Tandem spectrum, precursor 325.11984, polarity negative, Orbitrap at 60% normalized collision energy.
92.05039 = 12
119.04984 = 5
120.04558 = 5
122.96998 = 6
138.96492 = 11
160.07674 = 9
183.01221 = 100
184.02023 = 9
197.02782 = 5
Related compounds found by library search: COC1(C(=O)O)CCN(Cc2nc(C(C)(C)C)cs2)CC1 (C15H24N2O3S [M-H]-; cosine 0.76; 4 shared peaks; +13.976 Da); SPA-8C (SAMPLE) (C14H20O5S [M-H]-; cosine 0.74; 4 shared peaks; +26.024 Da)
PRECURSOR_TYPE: [M-H]-
Formula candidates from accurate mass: C18H18N2O4 (+1.4 ppm), C15H22ClF3O2 (+3.3 ppm), C10H22N4O6S (+3.4 ppm), C13H19ClN6O2 (+4.0 ppm); 24 CHNOPSFCl formulas within 5 ppm
Which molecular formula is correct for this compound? C18H18N2O4
Count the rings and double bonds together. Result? 11
